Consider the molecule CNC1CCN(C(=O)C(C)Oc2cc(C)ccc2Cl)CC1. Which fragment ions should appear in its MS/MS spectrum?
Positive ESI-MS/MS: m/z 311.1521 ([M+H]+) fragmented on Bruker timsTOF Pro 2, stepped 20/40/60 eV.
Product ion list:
83.0737 (123) C5H9N+
84.0816 (227) C5H10N+
105.0709 (119) C8H9+
125.0163 (143) C7H6Cl+
169.0426 (448) C9H10ClO+
280.1108 (164) C15H19ClNO2+
311.1528 (999) C16H24ClN2O2+
